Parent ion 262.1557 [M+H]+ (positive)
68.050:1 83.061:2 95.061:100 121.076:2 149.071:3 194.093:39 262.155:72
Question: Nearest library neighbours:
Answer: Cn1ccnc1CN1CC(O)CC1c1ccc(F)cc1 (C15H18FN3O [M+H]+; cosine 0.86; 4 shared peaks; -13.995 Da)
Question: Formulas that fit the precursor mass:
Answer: C7H19N9S (0.0 ppm), C14H19N3O2 (+2.7 ppm), C13H24ClNO2 (-4.3 ppm), C9H19F4N3O (+7.7 ppm), C7H16FN9O (+8.6 ppm); 8 CHNOPSFCl formulas within 10 ppm
Question: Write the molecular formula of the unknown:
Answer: C14H19N3O2
Question: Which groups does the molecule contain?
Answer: imide, pyrazole
Question: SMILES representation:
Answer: C1CCCC1N1C(=O)CC(Cc2cnn(C)c2)C1=O
Question: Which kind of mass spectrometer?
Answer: Bruker timsTOF Pro 2
Question: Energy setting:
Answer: stepped 20/40/60 eV
Question: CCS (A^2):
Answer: 168.6
